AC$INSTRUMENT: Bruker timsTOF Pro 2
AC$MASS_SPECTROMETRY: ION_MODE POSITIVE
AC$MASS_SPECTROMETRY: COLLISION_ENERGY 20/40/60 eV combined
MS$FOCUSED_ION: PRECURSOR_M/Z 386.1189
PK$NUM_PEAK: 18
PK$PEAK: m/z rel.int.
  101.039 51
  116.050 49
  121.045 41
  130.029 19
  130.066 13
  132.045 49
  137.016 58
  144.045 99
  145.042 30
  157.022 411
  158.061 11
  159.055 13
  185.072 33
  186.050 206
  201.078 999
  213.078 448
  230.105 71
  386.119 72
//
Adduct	[M+H]+
Neutral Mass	385.1106
Precursor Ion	C19H18ClFN5O+
Fragments	213.078 C11H9N4O+, 157.022 C8H7ClF+, 101.039 C8H5+
Formula	C19H17ClFN5O
Rdbe	13
Groups	secondary amine; benzene ring; pyrimidine; aryl fluoride; aryl chloride
Smiles	CC(NCc1nnc2n(C)c(=O)c3ccccc3n12)c1c(F)cccc1Cl
